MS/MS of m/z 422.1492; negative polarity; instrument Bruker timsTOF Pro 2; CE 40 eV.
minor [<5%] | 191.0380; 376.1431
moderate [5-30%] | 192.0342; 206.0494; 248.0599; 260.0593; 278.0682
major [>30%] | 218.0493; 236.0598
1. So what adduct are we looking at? [M+HCOO]-
2. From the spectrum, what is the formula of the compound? C19H24ClN3O3
3. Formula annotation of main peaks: 278.0682 C13H13ClN3O2-; 260.0593 C13H11ClN3O-; 248.0599 C12H11ClN3O-; 236.0598 C11H11ClN3O-; 218.0493 C11H9ClN3-; 206.0494 C10H9ClN3-; 192.0342 C9H7ClN3-; 191.0380 C10H8ClN2-
4. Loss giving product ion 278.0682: C7H12O3
5. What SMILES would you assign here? O=C(CC1(O)CCCCC1)Nc1cc(-c2ccc(Cl)cc2)nn1CCO
6. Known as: N-[3-(4-chlorophenyl)-1-(2-hydroxyethyl)-1H-pyrazol-5-yl]-2-(1-hydroxycyclohexyl)acetamide
